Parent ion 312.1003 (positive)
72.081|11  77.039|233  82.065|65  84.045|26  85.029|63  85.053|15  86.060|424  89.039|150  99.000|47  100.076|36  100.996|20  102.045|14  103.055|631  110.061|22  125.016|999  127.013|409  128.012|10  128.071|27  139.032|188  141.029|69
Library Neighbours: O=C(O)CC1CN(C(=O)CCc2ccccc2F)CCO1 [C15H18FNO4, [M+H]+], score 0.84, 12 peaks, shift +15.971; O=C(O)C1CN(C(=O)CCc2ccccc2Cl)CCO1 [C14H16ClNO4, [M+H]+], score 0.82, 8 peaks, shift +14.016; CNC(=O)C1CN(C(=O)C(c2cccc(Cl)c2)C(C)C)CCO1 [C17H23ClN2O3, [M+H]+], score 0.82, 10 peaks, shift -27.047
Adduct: [M+H]+
Formula: C15H18ClNO4
Fragments: 139.032 C8H8Cl+, 125.016 C7H6Cl+, 103.055 C8H7+, 86.060 C4H8NO+, 77.039 C6H5+
Rdbe: 7
Smiles: C(=O)(O)CC1CN(C(=O)CCc2ccc(Cl)cc2)CCO1
Instrument: Bruker timsTOF Pro 2
Collision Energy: 60 eV
Ccs: 170.3
